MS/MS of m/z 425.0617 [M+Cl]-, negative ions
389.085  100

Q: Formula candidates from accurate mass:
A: C21H20F2OS2 (-0.2 ppm), C15H22N2O6S2 (+0.9 ppm), C21H12F2N4O2 (-1.4 ppm), C17H21Cl2FN2O3 (+2.5 ppm), C10H24Cl2N8S2 (-5.0 ppm); 92 CHNOPSFCl formulas within 5 ppm
Q: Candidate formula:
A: C15H22N2O6S2
Q: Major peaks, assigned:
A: 389.085 C15H21N2O6S2-
Q: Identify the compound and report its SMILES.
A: CCOC(=O)c1cccc(S(=O)(=O)N2CCCC(NS(C)(=O)=O)C2)c1
Q: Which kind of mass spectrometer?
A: Orbitrap ID-X
Q: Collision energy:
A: NCE 20
